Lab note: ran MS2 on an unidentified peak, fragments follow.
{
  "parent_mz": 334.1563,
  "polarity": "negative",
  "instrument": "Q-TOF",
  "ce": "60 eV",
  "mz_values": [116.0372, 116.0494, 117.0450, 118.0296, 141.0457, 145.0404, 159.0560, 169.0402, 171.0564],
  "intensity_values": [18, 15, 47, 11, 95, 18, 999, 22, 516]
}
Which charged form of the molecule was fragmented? [M-H]-. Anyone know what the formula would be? C20H21N3O2. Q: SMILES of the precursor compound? Cc1ccccc1CNC(=O)CCCc1nc2ccccc2c(=O)[nH]1. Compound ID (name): N-[(2-methylphenyl)methyl]-4-(4-oxo-3,4-dihydroquinazolin-2-yl)butanamide.
